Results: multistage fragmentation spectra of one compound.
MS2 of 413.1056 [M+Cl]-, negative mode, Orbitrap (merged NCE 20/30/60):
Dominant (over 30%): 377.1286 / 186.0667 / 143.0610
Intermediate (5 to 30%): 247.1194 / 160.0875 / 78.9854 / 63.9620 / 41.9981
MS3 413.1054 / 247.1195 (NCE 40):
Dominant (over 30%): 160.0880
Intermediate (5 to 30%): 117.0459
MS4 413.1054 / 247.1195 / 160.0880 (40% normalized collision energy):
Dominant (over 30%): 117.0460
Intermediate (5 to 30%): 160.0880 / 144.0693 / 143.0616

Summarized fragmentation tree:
C17H22ClN4O4S-, minus C5H7ClO2S gives C12H15N4O2-, minus C3H5NO2 gives C9H10N3-
Q: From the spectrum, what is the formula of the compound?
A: C17H22N4O4S
Q: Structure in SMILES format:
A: CC(NC(=O)N1CCOC2(CCS(=O)(=O)C2)C1)c1nc2ccccc2[nH]1
